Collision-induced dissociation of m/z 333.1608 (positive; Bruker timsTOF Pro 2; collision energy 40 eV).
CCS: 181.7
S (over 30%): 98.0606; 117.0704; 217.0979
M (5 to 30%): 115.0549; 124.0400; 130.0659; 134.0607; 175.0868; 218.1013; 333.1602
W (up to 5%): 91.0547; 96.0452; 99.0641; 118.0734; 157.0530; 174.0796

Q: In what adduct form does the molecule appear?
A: [M+H]+
Q: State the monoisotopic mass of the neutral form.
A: 332.1525
Q: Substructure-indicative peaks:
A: 91.0547 = benzyl/tropylium
Q: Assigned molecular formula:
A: C21H20N2O2
Q: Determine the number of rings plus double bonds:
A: 13
Q: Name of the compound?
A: N-(2,3-dihydro-1H-inden-2-yl)-2,4-dimethyl-N-phenyl-1,3-oxazole-5-carboxamide
Q: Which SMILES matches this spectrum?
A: c1ccc2c(c1)CC(N(C(=O)c1oc(C)nc1C)c1ccccc1)C2
